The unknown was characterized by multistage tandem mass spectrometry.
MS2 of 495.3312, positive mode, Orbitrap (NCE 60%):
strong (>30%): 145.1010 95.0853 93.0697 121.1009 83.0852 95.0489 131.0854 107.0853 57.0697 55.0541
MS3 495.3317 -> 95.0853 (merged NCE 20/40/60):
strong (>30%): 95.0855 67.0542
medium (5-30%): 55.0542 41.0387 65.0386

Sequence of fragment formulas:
C28H47O7+ -(C21H36O7)-> C7H11+
{"adduct": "[M+H]+", "formula": "C28H46O7", "class": "Bile acids, alcohols and derivatives", "np_class": "Terpenoids / Steroids", "smiles": "CC(C)C(C)(O)CC(O)C(C)(O)C1CCC2(O)C3=CC(=O)C4CC(O)C(O)CC4(C)C3CCC12C", "name": "Panuosterone", "reported_from": "Tapinella panuoides"}
